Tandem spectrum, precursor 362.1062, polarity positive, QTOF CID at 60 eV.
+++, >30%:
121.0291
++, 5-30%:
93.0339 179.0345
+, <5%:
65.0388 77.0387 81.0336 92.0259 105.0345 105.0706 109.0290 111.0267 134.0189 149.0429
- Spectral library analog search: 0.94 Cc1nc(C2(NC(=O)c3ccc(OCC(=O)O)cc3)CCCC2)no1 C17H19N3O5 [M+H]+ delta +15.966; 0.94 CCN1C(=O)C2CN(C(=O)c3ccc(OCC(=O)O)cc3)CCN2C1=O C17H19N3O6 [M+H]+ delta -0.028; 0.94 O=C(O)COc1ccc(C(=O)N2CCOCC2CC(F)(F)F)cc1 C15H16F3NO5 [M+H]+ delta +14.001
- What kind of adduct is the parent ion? [M+H]+
- Which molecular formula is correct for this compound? C18H19NO5S
- Key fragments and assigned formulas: 179.0345 C9H7O4+; 121.0291 C7H5O2+; 93.0339 C6H5O+
- Peaks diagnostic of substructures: 77.0387 = phenyl
- Structure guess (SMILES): C(=O)(NCC1(C)OCCc2sccc21)c1ccc(OCC(=O)O)cc1
